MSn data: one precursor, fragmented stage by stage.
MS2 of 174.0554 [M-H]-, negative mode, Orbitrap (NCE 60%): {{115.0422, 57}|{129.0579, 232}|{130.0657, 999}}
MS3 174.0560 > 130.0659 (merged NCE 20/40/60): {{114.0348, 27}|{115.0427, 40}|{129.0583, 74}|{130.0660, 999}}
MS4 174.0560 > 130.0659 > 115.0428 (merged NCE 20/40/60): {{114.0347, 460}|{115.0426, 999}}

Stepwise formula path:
C10H8NO2- -(CO2)-> C9H8N- -(CH3)-> C8H5N-
- Predicted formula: C10H9NO2
- Structure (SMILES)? Cc1cccc2[nH]cc(C(=O)O)c12
